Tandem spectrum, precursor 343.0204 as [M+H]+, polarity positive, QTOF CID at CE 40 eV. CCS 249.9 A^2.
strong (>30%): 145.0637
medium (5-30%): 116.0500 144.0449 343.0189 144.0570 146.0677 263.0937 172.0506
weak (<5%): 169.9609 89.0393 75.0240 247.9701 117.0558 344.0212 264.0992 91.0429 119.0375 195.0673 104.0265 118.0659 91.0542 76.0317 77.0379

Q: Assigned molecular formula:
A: C15H11BrN4O
Q: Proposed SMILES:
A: O=C(Nc1ccccc1Br)c1cccc(-n2ccnn2)c1
